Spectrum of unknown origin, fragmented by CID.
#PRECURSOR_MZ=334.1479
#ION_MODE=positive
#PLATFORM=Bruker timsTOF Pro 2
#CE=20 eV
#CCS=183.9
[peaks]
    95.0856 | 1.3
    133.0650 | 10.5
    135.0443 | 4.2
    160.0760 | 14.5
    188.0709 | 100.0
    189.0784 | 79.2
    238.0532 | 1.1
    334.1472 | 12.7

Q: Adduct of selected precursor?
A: [M+H]+
Q: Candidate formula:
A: C18H23NO3S
Q: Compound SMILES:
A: COc1ccc(-c2nc(CS(=O)CC3CCCCC3)co2)cc1
